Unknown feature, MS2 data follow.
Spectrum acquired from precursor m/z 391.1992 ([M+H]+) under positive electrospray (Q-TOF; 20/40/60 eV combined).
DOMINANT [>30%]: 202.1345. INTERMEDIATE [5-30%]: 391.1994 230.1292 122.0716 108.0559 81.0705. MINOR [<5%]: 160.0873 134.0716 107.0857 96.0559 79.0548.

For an [M+H]+ ion, the uncharged species has mass 391.1992 - 1.0073 = 390.1919 Da.
Of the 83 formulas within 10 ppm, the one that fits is C20H22N8O (+0.7 ppm, RDBE 14).
MS2 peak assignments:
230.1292 C13H16N3O+, loss of C7H7N5
202.1345 C12H16N3+, loss of C8H7N5O
160.0873 C9H10N3+, loss of C11H13N5O
122.0716 C6H8N3+, loss of C14H15N5O
108.0559 C5H6N3+, loss of C15H17N5O
81.0705 C6H9+, loss of C14H14N8O
79.0548 C6H7+, loss of C14H16N8O
Interpreted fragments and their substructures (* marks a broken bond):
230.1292 *C(=O)C1CC2CCCCC2N1c1ncccn1
202.1345 *C1CC2CCCCC2N1c1ncccn1
81.0705 *C1CCCCC1*
79.0548 *C1CCCCC1*
Taken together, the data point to 1-(pyrimidin-2-yl)-N-[1-(pyrimidin-2-yl)-1H-pyrazol-4-yl]-octahydro-1H-indole-2-carboxamide (C20H22N8O; n1cccnc1N1C(C(=O)Nc2cnn(-c3ncccn3)c2)CC2CCCCC21).
